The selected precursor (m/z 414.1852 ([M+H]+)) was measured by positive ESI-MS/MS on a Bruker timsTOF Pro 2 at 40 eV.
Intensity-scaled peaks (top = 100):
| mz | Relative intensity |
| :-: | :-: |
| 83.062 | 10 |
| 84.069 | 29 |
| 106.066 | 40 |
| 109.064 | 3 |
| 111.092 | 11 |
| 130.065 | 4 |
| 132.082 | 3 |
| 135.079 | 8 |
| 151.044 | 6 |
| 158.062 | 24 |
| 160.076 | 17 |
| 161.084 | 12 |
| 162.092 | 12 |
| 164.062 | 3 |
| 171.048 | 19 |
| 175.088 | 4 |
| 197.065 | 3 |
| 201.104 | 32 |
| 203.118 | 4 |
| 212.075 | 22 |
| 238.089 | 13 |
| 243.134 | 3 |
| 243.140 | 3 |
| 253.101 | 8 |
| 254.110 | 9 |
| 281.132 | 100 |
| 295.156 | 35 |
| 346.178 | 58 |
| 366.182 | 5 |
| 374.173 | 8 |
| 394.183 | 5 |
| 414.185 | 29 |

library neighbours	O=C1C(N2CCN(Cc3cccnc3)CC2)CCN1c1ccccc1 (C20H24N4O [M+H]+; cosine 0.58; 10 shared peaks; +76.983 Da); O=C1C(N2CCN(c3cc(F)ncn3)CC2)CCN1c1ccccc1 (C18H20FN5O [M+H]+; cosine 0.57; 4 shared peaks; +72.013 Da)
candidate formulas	C20H21F2N7O (+0.9 ppm), C19H34ClF2NS2 (-2.4 ppm), C16H28N7O2PS (+4.0 ppm), C19H31N3O3S2 (-6.7 ppm), C18H31Cl2F2N3O (-8.0 ppm); 109 CHNOPSFCl formulas within 10 ppm
formula	C20H21F2N7O
fragments	281.132 C12H15F2N6+; 238.089 C10H10F2N5+; 212.075 C8H8F2N5+; 201.104 C12H13N2O+; 171.048 C6H5F2N4+; 160.076 C10H10NO+; 158.062 C10H8NO+; 84.069 C4H8N2+
rdbe	13
name	3-{4-[3-(difluoromethyl)-[1,2,4]triazolo[4,3-b]pyridazin-6-yl]piperazin-1-yl}-1-phenylpyrrolidin-2-one
smiles	O=C1C(N2CCN(c3ccc4nnc(C(F)F)n4n3)CC2)CCN1c1ccccc1
